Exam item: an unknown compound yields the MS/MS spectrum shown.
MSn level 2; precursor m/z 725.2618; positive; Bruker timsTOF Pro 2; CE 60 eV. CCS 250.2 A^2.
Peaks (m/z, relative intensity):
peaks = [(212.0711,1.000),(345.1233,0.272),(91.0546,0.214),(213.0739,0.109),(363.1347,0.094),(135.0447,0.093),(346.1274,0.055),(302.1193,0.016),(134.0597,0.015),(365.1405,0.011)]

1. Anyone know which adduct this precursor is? [2M+H]+
2. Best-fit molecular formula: C21H18N2O4
3. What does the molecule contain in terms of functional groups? carboxylic acid, amide, benzene ring, pyridine
4. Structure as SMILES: O=C(O)c1cccc(CNC(=O)c2cccn(Cc3ccccc3)c2=O)c1
